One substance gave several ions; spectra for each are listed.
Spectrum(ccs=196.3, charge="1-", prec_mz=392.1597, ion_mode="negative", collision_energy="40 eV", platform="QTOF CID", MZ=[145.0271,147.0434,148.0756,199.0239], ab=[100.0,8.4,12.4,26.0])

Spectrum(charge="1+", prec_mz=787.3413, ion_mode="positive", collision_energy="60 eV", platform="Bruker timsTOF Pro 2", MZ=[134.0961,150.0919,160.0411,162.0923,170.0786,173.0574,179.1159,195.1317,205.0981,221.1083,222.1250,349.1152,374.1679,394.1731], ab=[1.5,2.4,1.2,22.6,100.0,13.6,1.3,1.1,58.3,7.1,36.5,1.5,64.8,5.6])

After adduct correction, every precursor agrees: 393.1670 from 392.1597 as [M-H]-, 393.1670 from 787.3413 as [2M+H]+.
formula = C20H22F3N3O2
fragments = from the [2M+H]+ precursor, 374.1679 C20H22F2N3O2+; 173.0574 C9H8F3+
smiles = CC(NC(=O)NCc1ccc(C(=O)N(C)C)cc1)c1ccc(C(F)(F)F)cc1
